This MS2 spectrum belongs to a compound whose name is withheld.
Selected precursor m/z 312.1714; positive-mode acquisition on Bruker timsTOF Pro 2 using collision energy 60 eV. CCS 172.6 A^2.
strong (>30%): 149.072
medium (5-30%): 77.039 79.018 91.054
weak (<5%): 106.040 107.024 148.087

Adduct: [M+H]+
Neutral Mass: 311.1634
Precursor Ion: C18H22N3O2+
Fragments: 149.072 C8H9N2O+; 79.018 C5H3O+; 77.039 C6H5+
Formula: C18H21N3O2
Rdbe: 10
Smiles: CC1CN(C(=O)c2cc3n(n2)CCCC3)Cc2ccccc2O1
